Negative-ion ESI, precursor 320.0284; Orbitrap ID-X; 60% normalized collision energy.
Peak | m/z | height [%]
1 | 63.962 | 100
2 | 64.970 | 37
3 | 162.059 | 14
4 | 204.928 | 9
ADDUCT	[M-H]-
PRECURSOR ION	C13H16Cl2NO2S-
FRAGMENTS	162.059 C6H12NO2S-, 64.970 HO2S-, 63.962 O2S-
FORMULA	C13H17Cl2NO2S
RDBE	5
SMILES	Cc1cc(Cl)c(Cl)cc1S(=O)(=O)NC1CCCCC1
